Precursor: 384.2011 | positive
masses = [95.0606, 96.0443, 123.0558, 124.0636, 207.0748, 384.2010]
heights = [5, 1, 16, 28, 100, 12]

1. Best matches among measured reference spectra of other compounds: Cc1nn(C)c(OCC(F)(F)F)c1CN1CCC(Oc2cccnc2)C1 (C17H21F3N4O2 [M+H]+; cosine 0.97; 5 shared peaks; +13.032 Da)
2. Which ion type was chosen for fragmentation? [M+H]+
3. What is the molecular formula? C18H24F3N5O
4. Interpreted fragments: 207.0748 C8H10F3N2O+; 123.0558 C6H7N2O+; 95.0606 C5H7N2+
5. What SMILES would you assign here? Cc1nn(C)c(OCC(F)(F)F)c1CN1CCC(CNc2ccccn2)C1
6. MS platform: Bruker timsTOF Pro 2
7. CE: stepped 20/40/60 eV
8. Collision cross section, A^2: 181.6
